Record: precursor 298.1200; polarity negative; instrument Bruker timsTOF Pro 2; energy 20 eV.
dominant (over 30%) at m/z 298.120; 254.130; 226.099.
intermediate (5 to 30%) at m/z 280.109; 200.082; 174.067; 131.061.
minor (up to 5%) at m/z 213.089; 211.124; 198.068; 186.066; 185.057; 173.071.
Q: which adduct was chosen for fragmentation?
[M-H]-
Which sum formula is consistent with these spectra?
C16H17N3O3
Translate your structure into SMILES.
Cc1cn2cc(C(=O)NC3CC3C3CC3C(=O)O)ccc2n1
